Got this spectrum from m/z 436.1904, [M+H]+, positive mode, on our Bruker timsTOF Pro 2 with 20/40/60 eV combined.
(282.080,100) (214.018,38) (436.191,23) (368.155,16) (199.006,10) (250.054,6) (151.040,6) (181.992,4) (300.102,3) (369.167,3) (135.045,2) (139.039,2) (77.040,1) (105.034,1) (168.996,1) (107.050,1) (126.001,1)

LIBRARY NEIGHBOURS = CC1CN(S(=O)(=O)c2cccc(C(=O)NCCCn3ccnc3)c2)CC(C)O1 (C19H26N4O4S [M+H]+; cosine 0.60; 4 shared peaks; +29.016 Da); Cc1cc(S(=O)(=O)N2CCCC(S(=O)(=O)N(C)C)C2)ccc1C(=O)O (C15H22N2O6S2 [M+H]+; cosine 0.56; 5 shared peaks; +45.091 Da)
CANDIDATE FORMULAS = C13H31ClFN7O4S (+0.1 ppm), C21H29N3O5S (+0.8 ppm), C24H34ClNS2 (+2.3 ppm); 152 CHNOPSFCl formulas within 10 ppm
FORMULA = C21H29N3O5S
PRECURSOR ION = C21H30N3O5S+
DIAGNOSTIC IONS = 135.045 = methylenedioxybenzyl or methoxybenzoyl
RDBE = 9
SMILES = COc1ccc(C(=O)N2CCN(C(=O)C3CC3)CC2)cc1S(=O)(=O)NC1CCCC1
NAME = N-cyclopentyl-5-(4-cyclopropanecarbonylpiperazine-1-carbonyl)-2-methoxybenzene-1-sulfonamide
